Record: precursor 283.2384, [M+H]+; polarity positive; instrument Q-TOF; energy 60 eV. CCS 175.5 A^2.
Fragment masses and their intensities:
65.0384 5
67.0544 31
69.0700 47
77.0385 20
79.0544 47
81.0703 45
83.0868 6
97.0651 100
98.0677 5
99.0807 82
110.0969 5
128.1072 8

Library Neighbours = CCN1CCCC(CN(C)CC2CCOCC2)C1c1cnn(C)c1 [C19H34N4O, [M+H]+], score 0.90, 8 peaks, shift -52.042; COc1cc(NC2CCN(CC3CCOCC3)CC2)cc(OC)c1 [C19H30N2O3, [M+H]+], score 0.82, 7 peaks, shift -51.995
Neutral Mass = 282.2307
Candidate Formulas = C16H30N2O2 (+1.4 ppm), C9H27FN8O (+6.9 ppm)
Formula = C16H30N2O2
Precursor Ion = C16H31N2O2+
Fragments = 128.1072 C7H14NO+, 99.0807 C6H11O+, 97.0651 C6H9O+, 83.0868 C6H11+, 81.0703 C6H9+, 79.0544 C6H7+, 69.0700 C5H9+, 67.0544 C5H7+
Smiles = NC(=O)CN(CCC1CCCCC1)CC1CCOCC1
